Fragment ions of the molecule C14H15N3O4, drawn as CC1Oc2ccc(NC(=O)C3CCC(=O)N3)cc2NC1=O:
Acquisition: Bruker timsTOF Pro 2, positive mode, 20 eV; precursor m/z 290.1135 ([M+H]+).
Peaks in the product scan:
84.0446 100
151.0884 3
179.0829 93
245.0907 9
262.1165 3
290.1125 21
CCS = 177.2
